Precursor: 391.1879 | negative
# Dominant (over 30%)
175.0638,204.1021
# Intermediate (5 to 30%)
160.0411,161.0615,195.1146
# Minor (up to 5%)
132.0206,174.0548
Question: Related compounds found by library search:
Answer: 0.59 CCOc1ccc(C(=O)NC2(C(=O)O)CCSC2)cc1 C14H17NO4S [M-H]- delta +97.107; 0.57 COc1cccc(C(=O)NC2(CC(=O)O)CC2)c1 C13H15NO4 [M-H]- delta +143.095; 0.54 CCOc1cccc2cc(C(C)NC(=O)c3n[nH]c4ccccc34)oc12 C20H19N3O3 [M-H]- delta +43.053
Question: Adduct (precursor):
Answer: [M+HCOO]-
Question: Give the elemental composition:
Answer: C19H26N2O4
Question: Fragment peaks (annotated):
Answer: 204.1021 C12H14NO2-, 175.0638 C10H9NO2-, 174.0548 C10H8NO2-, 161.0615 C10H9O2-
Question: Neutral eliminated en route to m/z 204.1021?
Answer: C8H13NO4
Question: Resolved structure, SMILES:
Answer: CCOc1cccc2cc(C(C)NC(=O)NC3CCOC(C)C3)oc12
Question: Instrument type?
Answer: Bruker timsTOF Pro 2
Question: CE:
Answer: 40 eV
Question: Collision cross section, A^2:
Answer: 199.4
